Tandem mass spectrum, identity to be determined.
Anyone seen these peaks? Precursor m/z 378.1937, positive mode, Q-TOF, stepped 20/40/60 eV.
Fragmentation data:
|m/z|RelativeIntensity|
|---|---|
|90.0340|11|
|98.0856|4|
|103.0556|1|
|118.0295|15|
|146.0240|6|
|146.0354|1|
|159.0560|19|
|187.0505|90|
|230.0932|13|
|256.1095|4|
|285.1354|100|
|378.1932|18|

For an [M+H]+ ion, the uncharged species has mass 378.1937 - 1.0073 = 377.1864 Da.
Mass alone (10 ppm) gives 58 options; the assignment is C21H23N5O2, error +3.3 ppm, RDBE 13.
Key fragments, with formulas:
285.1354 C15H17N4O2+, loss of C6H7N
230.0932 C12H12N3O2+, loss of C9H12N2
187.0505 C10H7N2O2+, loss of C11H17N3
159.0560 C9H7N2O+, loss of C12H17N3O
118.0295 C7H4NO+, loss of C14H20N4O
Assigned: 1-[3-(5-methyl-1,3,4-oxadiazol-2-yl)benzoyl]-4-[2-(pyridin-4-yl)ethyl]piperazine / C21H23N5O2 / Cc1nnc(-c2cccc(C(=O)N3CCN(CCc4ccncc4)CC3)c2)o1
